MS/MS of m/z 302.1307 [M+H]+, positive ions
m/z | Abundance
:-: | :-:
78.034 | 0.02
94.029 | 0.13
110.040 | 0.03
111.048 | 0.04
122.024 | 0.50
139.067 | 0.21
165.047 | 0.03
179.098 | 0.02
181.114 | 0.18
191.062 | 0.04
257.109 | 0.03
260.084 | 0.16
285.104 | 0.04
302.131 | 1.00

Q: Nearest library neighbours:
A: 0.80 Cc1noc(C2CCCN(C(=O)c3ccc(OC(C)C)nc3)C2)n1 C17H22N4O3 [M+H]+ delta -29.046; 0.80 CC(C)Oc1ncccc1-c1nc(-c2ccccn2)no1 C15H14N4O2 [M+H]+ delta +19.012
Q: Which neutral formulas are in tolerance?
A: C10H22Cl2FN5 (-0.7 ppm), C16H16FN3O2 (+2.6 ppm), C11H22F2NO4P (-6.7 ppm), C11H25ClNO4P (+8.1 ppm), C11H19N5O3S (+8.5 ppm); 32 CHNOPSFCl formulas within 10 ppm
Q: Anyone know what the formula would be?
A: C16H16FN3O2
Q: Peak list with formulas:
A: 181.114 C10H14FN2+, 139.067 C7H8FN2+, 122.024 C6H4NO2+
Q: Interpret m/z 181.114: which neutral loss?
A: C6H3NO2
Q: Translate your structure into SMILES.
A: O=C(Nc1cc(F)cc(N2CCCC2)c1)c1ccc(O)nc1
Q: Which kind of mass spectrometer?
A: Bruker timsTOF Pro 2
Q: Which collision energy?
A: 20/40/60 eV combined
Q: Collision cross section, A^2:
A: 177.7
